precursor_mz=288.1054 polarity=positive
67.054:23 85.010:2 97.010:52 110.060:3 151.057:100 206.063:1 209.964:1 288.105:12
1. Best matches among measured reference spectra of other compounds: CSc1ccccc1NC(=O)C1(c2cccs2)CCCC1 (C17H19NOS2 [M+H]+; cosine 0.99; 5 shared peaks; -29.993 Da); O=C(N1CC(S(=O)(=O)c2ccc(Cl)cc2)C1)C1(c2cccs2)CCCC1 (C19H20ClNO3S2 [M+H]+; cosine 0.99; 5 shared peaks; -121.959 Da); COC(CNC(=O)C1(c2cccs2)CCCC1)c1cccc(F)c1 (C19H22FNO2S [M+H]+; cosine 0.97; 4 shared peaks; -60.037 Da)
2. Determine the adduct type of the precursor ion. [M+H-H2O]+
3. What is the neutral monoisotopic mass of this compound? 305.1086
4. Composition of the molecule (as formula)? C16H19NO3S
5. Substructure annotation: amide, alcohol, furan, thiophene
6. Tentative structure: O=C(NCC(O)c1ccoc1)C1(c2cccs2)CCCC1
7. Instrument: Orbitrap ID-X
8. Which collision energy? stepped or merged NCE 20/30/60
